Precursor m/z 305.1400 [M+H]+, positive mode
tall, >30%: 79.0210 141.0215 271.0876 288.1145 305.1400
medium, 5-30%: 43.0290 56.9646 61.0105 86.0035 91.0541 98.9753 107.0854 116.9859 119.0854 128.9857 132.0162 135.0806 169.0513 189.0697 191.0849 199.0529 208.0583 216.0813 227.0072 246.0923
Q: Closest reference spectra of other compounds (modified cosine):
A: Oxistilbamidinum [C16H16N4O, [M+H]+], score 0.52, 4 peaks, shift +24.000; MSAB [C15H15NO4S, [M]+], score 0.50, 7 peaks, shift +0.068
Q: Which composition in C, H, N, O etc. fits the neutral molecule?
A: C18H16N4O
Q: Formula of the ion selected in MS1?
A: C18H17N4O+
Q: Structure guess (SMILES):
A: N=C(N)c1ccc(-c2ccc(-c3ccc(C(=N)N)cc3)o2)cc1
Q: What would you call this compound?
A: Furamidine
Q: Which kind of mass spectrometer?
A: Orbitrap ID-X
Q: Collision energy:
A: merged NCE 20/45/60
